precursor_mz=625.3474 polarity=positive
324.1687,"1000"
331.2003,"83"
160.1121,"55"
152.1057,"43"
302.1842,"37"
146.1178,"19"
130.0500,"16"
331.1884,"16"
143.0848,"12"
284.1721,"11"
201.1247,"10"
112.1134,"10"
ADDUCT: [2M+Na]+
FORMULA: C17H23N3O2
FRAGMENTS: 324.1687 C17H23N3NaO2+, 152.1057 C7H15NNaO+
RDBE: 8
SMILES: CC(NC(=O)N(C)CC1CCCC1O)c1cccc(C#N)c1
INSTRUMENT: Bruker timsTOF Pro 2
COLLISION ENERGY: stepped 20/40/60 eV
CCS: 243.0
